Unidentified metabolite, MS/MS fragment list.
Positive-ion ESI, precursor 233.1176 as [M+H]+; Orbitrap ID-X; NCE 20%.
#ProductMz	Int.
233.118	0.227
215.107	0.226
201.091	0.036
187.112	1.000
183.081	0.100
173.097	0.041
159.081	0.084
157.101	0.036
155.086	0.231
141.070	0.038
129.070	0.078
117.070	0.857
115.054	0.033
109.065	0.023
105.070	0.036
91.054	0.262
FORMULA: C14H16O3
NAME: Dihydrokavain
SMILES: C(Cc1ccccc1)C1CC(OC)=CC(=O)O1
